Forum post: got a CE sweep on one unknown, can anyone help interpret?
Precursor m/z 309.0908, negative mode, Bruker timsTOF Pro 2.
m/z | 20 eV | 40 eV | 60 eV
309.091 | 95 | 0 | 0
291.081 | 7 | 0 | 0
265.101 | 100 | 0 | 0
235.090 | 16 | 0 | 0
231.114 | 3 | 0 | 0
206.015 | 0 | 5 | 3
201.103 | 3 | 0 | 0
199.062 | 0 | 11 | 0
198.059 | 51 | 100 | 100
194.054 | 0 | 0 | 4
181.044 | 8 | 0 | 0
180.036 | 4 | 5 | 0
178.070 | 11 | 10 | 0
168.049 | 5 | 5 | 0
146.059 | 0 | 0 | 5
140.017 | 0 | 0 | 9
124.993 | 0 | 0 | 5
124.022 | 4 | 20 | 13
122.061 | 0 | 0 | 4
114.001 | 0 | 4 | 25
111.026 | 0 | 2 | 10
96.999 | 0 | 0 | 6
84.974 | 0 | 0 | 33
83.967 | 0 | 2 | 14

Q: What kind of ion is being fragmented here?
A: [M-H]-
Q: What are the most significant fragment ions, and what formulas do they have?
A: 265.101 C13H17N2O2S-; 235.090 C12H15N2OS-; 124.022 C6H6NS-; 114.001 C4H4NOS-
Q: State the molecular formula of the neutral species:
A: C14H18N2O4S
Q: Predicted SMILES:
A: O=C(O)CN(C(=O)c1csc(C2CC2)n1)C1CCOCC1
Q: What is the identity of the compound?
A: 2-[1-(2-cyclopropyl-1,3-thiazol-4-yl)-N-(oxan-4-yl)formamido]acetic acid
